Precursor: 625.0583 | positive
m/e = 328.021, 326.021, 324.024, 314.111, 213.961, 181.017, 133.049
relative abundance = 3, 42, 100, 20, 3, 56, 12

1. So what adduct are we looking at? [2M+Na]+
2. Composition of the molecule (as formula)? C13H13ClFNO2S
3. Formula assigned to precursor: C26H26Cl2F2N2NaO4S2+
4. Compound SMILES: Cc1nc(CS(=O)Cc2ccc(F)cc2Cl)oc1C
5. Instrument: Bruker timsTOF Pro 2
6. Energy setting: 20/40/60 eV combined
7. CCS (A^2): 232.7
